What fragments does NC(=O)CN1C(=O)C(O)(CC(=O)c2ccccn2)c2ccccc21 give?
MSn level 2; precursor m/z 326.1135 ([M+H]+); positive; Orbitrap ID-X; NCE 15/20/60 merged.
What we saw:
* 308.1033 (1000) "C17H14N3O3+"
* 96.0442 (809)
* 263.0817 (303) "C16H11N2O2+"
* 124.0392 (221)
* 235.0867 (109) "C15H11N2O+"
* 122.0599 (90) "C7H8NO+"
* 78.0338 (55) "C5H4N+"
* 207.0916 (54) "C14H11N2+"
